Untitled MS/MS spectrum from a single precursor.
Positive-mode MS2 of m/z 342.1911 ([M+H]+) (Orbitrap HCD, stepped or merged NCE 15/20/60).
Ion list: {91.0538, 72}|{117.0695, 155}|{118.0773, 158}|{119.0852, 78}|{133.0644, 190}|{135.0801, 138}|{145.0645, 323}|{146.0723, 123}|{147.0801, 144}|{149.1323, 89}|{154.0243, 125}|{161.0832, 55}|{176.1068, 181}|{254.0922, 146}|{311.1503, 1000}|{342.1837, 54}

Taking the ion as [M+H]+, the neutral mass is 342.1911 - 1.0073 = 341.1838 Da.
Exam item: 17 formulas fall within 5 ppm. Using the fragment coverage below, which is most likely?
C18H28FNO2S +3.9 ppm, 62%
C18H23N5O2 -4.0 ppm, 62%
C10H25ClFN9O -4.8 ppm, 56%
Parsimony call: C18H23N5O2 (-4.0 ppm, RDBE 10) beats C18H28FNO2S, which covers the fragments equally but needs more heteroatom kinds.
Taking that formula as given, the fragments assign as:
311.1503 C17H19N4O2+, loss of methylamine (CH5N)
254.0922 C14H12N3O2+, loss of C4H12N2
176.1068 C11H14NO+, loss of C7H10N4O
145.0645 C10H9O+, loss of C8H15N5O
133.0644 C9H9O+, loss of C9H15N5O
118.0773 C9H10+, loss of C9H14N5O2
117.0695 C9H9+, loss of C9H15N5O2
Observed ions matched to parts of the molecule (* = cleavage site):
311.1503 *Cc1c(C)cc(C(=O)Nc2cn[nH]c2C(=O)NC2CC2)cc1C
254.0922 *Cc1c(C)cc(C(=O)Nc2cn[nH]c2C(*)=O)cc1C
176.1068 *C(=O)c1cc(C)c(CNC)c(C)c1
145.0645 *Cc1c(C)cc(C(*)=O)cc1C
Output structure CNCc1c(C)cc(C(=O)Nc2cn[nH]c2C(=O)NC2CC2)cc1C, formula C18H23N5O2.
